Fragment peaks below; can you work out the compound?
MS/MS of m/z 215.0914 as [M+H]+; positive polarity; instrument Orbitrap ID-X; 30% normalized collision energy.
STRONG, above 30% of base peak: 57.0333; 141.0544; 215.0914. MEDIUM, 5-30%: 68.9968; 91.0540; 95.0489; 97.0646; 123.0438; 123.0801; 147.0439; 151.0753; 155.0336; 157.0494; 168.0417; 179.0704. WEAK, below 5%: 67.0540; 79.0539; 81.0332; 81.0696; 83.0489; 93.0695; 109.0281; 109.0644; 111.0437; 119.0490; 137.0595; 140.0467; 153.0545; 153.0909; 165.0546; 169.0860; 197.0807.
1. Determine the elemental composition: C10H14O5
2. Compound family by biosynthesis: Polyketides; Cyclic polyketides; 2-pyrone derivatives
3. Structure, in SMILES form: O(C)c1cc(=O)oc(C(O)CC)c1CO
4. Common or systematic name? (-)-annularin C
5. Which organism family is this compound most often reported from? Annulatascaceae
